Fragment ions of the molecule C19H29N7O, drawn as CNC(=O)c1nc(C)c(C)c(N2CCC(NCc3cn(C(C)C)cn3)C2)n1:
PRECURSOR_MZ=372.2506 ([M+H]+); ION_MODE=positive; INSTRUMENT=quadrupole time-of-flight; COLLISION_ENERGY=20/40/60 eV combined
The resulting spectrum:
S (30-100%)	81.045; 123.092; 372.251
M (5-30%)	248.151
